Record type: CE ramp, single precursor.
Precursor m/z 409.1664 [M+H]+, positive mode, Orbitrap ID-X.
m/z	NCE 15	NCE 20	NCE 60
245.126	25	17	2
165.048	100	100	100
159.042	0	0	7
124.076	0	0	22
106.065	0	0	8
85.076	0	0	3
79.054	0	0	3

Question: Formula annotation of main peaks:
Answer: 245.126 C12H16F3N2+, 165.048 C8H9N2S+
Question: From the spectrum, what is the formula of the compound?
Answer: C20H23F3N4S
Question: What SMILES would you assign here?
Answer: Cc1cc(C)nc(NC(=S)N2CCN(Cc3ccc(C(F)(F)F)cc3)CC2)c1
